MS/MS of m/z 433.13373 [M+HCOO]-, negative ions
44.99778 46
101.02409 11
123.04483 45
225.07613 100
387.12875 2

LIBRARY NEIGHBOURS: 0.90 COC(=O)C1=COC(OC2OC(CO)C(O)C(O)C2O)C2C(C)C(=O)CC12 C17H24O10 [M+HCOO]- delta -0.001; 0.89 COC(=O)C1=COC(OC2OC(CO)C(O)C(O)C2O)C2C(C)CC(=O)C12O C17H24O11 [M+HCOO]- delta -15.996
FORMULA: C17H24O10
RDBE: 6
NP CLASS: Terpenoids / Monoterpenoids
SMILES: O=C(OC)C1=COC(OC2OC(CO)C(O)C(O)C2O)C2C(CO)=CCC12
NAME: Geniposide
REPORTED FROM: Gardenia jasminoides, Rehmannia glutinosa, Lippia alba, Eucommia ulmoides and others
INSTRUMENT: Orbitrap ID-X
COLLISION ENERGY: NCE 20%
